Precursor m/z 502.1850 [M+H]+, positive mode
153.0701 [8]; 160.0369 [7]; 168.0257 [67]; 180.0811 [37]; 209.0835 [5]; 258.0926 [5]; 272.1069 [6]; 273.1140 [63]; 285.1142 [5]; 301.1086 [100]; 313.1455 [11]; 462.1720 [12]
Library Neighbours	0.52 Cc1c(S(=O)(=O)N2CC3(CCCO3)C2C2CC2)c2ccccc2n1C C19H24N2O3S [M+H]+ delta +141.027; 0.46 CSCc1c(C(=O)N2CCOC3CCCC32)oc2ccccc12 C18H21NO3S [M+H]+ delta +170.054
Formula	C28H22F3N5O
Fragments	301.1086 C18H13N4O+; 273.1140 C17H13N4+; 168.0257 C8H4F2NO+
Groups	amide; benzene ring; pyrazole; trifluoromethyl
Smiles	Cc1ccc(C(=O)Nc2cccc(C(F)(F)F)c2)cc1-c1ccc2c(-c3cnn(C4CC4)c3)n[nH]c2c1
Name	FGFR1/DDR2 inhibitor 1
Instrument	Orbitrap ID-X
Collision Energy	NCE 60%
